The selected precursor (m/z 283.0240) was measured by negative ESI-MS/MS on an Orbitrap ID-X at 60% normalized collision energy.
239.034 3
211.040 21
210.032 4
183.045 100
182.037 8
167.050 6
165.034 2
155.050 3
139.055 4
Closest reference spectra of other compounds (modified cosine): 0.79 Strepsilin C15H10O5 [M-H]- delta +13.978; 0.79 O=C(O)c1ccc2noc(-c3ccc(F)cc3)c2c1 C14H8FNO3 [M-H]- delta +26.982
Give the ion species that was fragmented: [M-H]-
Formula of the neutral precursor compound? C15H8O6
Name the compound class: Anthracenecarboxylic acids and derivatives
Which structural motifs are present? carboxylic acid, ketone, phenol, benzene ring
Which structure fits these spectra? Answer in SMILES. O=C(O)c1cc(O)c2c(c1)C(=O)c1cccc(O)c1C2=O
What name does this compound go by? Rhein
Best-documented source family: Polygonaceae
